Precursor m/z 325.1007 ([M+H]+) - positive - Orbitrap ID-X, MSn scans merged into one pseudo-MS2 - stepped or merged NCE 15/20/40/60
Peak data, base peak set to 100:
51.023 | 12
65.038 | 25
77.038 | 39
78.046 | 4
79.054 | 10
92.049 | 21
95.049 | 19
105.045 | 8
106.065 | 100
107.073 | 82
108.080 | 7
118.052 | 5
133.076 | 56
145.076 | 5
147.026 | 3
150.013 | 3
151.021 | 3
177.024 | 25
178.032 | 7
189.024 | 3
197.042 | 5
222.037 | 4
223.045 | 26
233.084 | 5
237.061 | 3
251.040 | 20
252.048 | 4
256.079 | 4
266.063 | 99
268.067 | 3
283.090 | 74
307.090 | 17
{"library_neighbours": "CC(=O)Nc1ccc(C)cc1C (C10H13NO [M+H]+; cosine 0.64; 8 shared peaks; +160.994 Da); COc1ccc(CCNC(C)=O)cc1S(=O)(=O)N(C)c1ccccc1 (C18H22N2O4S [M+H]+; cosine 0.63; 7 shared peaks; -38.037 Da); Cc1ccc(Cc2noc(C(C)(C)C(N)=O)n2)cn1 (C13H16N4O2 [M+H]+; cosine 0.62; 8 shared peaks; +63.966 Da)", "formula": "C18H16N2O2S", "fragments": "283.090 C16H15N2OS+, 266.063 C16H12NOS+, 177.024 C9H7NOS+, 133.076 C8H9N2+, 107.073 C7H9N+, 106.065 C7H8N+, 92.049 C6H6N+, 77.038 C6H5+", "neutral_losses": "C2H2O (ketene) to 283.090", "rdbe": "12", "smiles": "c1(OC(C)=O)c(C=NN(C)c2ccccc2)sc2ccccc12"}
